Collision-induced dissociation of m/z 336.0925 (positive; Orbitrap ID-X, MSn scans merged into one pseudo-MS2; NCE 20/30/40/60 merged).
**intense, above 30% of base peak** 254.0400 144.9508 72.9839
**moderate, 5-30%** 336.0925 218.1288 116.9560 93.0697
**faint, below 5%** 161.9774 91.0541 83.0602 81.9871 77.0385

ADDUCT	[M+H]+
NEUTRAL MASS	335.0859
PRECURSOR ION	C16H19ClN3OS+
FRAGMENTS	254.0400 C12H13ClNOS+; 218.1288 C12H16N3O+; 144.9508 C5H2ClOS+; 116.9560 C4H2ClS+; 93.0697 C7H9+; 91.0541 C7H7+
FORMULA	C16H18ClN3OS
RDBE	9
GROUPS	amide, piperidine, pyrrolidine, thiophene, pyrazole, aryl chloride
SMILES	Cc1cnn(C2CC3CCC(C2)N3C(=O)c2ccc(Cl)s2)c1
